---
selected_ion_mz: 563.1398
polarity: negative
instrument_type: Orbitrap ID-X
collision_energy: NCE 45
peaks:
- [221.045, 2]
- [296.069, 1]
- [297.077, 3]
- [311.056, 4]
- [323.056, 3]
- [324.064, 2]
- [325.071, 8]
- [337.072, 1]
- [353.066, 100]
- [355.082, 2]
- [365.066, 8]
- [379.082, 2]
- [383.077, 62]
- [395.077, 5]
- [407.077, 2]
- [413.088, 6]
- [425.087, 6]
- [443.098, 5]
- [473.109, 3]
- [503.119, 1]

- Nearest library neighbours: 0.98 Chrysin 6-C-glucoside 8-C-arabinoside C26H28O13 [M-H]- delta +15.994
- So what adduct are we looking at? [M-H]-
- Which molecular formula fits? C26H28O14
- Double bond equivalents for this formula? 13
- Class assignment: Phenylpropanoids and polyketides > Flavonoids > Flavonoid glycosides
- NPClassifier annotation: Shikimates and Phenylpropanoids / Flavonoids / Flavones
- Notes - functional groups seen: phenol, alcohol, benzene ring
- SMILES: O=c1cc(-c2ccc(O)cc2)oc2c(C3OC(CO)C(O)C(O)C3O)c(O)c(C3OCC(O)C(O)C3O)c(O)c12
- Compound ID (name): Vicenin-1
- Source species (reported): Passiflora incarnata, Vicia faba, among others
